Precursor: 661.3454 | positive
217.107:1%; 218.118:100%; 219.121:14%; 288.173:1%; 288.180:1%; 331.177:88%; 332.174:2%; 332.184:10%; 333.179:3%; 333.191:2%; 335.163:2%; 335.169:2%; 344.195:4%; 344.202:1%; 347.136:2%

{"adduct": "[2M+H]+", "formula": "C17H22N4O3", "smiles": "CC(C)(C)CNC(=O)c1ccc(C(=O)NCCc2ncon2)cc1", "instrument": "Bruker timsTOF Pro 2", "collision_energy": "40 eV", "ccs": "259.0"}
